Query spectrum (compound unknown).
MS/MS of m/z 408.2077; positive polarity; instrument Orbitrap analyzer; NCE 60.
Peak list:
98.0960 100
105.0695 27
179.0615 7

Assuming [M+H]+, what neutral mass results? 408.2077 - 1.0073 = 407.2004 Da.
Accurate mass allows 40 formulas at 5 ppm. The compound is C24H26FN3O2 (-1.2 ppm, 13 rings plus double bonds).
Fragment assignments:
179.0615 C9H8FN2O+, loss of C15H19NO
105.0695 C8H9+, loss of C16H18FN3O2
98.0960 C6H12N+, loss of C18H15FN2O2
Observed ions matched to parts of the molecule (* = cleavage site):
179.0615 *n1c(C)nc2cc(F)ccc2c1=O
105.0695 *Cc1cccc(C)c1
98.0960 *CC1CCN(*)CC1
Annotation: Cc1cccc(CC(=O)N2CCC(Cn3c(C)nc4cc(F)ccc4c3=O)CC2)c1, C24H26FN3O2
